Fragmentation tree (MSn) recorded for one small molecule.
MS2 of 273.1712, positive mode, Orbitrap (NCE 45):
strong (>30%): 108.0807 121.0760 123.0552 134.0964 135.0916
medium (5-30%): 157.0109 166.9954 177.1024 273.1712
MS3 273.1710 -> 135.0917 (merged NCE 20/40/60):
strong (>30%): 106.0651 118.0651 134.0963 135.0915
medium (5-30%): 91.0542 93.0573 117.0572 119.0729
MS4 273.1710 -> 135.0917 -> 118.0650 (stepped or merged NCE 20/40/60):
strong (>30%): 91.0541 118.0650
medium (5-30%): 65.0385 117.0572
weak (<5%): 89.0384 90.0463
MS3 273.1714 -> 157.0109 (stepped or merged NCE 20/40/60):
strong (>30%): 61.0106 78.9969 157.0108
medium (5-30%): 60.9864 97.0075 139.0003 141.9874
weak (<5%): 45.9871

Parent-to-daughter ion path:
C15H21N4O+ -(C7H10N2O)-> C8H11N2+ -(H3N)-> C8H8N+
1. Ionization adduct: [M+H]+
2. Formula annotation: C15H20N4O
3. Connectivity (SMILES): CCc1cnccc1C(C)NC(=O)c1cc(C)nn1C
4. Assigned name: N-[1-(3-ethylpyridin-4-yl)ethyl]-1,3-dimethyl-1H-pyrazole-5-carboxamide
